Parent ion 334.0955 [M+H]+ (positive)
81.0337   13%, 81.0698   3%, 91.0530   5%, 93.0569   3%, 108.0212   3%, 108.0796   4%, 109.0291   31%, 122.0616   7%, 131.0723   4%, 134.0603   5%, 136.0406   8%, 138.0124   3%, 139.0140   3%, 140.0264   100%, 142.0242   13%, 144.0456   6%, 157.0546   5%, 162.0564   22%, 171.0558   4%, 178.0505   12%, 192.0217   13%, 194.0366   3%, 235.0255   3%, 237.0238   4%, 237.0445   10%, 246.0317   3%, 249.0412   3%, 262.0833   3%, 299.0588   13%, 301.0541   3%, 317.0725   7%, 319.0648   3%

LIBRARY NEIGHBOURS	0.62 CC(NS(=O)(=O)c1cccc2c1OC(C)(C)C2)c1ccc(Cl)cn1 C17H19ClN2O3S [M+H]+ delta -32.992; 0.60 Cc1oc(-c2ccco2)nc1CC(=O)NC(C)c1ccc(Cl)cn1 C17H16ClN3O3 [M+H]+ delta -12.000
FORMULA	C16H16ClN3O3
FRAGMENTS	299.0588 C16H12ClN2O2+, 192.0217 C10H7ClNO+, 162.0564 C9H8NO2+, 140.0264 C7H7ClN+, 109.0291 C6H5O2+
SMILES	NCc1ccc(C(=O)NC2CCN(c3ccccc3Cl)C2=O)o1
INSTRUMENT	Bruker timsTOF Pro 2
COLLISION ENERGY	40 eV
CCS	241.0
